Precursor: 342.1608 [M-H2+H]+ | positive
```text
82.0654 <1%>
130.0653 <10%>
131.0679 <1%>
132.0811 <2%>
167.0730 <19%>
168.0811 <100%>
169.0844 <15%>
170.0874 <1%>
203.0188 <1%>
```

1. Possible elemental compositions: C12H30N3O4PS (-0.8 ppm), C22H21N3O (+2.1 ppm), C11H24ClF2N7O (-2.1 ppm), C12H27FN3O5P (+5.6 ppm), C18H27ClFNO2 (-6.6 ppm); 43 CHNOPSFCl formulas within 10 ppm
2. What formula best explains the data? C22H21N3O
3. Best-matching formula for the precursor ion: C22H20N3O+
4. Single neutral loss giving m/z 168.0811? C10H10N2O
5. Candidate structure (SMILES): O=C(CN1CCc2ccccc21)NC(c1ccccc1)c1ccccn1
6. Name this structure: 2-(2,3-dihydro-1H-indol-1-yl)-N-[phenyl(pyridin-2-yl)methyl]acetamide
7. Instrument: Bruker timsTOF Pro 2
8. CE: 40 eV
9. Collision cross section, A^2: 177.6
